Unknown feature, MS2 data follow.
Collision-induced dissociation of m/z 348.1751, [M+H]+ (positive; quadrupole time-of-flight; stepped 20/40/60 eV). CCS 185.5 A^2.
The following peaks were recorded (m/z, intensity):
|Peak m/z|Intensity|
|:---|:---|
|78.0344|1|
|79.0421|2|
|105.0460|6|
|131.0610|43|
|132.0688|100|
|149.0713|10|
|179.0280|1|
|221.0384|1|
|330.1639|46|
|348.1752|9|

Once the [M+H]+ adduct is accounted for, M = 348.1751 - 1.0073 = 347.1678 Da.
48 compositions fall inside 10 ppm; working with C18H25N3O2S (+3.1 ppm; RDBE 8).
Top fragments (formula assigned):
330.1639 C18H24N3OS+, loss of water (H2O)
132.0688 C8H8N2+, loss of C10H18NO2S
131.0610 C8H7N2+, loss of C10H19NO2S
Assign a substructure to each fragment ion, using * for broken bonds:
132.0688 *Cc1cn2ccccc2n1
131.0610 *Cc1cn2ccccc2n1
Taken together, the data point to CC1CCCC(NC(=O)CS(=O)Cc2cn3ccccc3n2)C1C (C18H25N3O2S).
